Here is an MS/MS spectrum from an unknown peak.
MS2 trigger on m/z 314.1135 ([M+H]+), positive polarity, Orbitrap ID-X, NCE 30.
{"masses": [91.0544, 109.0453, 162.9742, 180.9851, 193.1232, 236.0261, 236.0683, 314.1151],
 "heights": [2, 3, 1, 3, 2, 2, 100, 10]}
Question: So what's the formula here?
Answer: C16H15N3O4
Question: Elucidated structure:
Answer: Cn1c(=O)c2c(=O)c(Cc3ccccc3)c(O)[nH]c2n(C)c1=O
